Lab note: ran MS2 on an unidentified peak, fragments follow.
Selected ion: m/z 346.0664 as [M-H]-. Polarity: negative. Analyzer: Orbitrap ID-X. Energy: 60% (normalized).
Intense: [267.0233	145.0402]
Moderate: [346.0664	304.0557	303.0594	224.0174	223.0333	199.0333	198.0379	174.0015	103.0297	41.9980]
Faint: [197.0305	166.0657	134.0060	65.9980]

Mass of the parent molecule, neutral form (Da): 347.0728
Ion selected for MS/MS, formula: C19H12N3O2S-
Elemental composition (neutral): C19H13N3O2S
Give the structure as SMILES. O=C(Nc1ccc(-c2nc3ccccc3s2)c(O)c1)c1cccnc1
